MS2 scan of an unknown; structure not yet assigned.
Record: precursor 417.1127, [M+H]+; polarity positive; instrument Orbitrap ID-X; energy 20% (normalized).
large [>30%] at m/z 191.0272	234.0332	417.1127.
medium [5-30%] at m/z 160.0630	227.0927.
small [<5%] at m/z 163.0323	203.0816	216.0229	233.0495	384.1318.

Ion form [M+H]+; neutral M computed as 417.1127 - 1.0073 = 416.1054.
Of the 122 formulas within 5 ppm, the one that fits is C21H16N6O2S (-0.3 ppm, RDBE 17).
Key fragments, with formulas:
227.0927 C12H11N4O+, loss of C9H6N2OS
191.0272 C9H7N2OS+, loss of C12H10N4O
163.0323 C8H7N2S+, loss of C13H10N4O2
160.0630 C9H8N2O+, loss of C12H9N4OS
Substructures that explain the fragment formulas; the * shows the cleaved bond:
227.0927 *c1n[nH]c(=O)c2cc(-c3ccc(C)cc3)nn12
191.0272 *SCc1cc(=O)n2ccccc2n1
160.0630 *Cc1cc(=O)n2ccccc2n1
Confirmed: Cc1ccc(-c2cc3c(=O)[nH]nc(SCc4cc(=O)n5ccccc5n4)n3n2)cc1 (C21H16N6O2S).
